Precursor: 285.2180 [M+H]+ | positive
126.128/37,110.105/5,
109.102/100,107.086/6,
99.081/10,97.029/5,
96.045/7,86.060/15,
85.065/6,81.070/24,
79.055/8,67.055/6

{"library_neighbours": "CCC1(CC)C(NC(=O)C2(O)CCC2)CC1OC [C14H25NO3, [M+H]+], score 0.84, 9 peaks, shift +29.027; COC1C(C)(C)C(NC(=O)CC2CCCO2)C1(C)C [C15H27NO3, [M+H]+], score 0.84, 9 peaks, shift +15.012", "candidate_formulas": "C15H28N2O3 (+2.6 ppm), C13H25FN6 (-6.2 ppm), C15H28F4 (-7.0 ppm), C8H25FN8O2 (+8.0 ppm)", "formula": "C15H28N2O3", "smiles": "CCOC1CC(NC(=O)C2(N)CC(O)C2)C1(CC)CC", "name": "1-amino-N-(3-ethoxy-2,2-diethylcyclobutyl)-3-hydroxycyclobutane-1-carboxamide", "instrument": "Bruker timsTOF Pro 2", "collision_energy": "40 eV", "ccs": "173.0"}
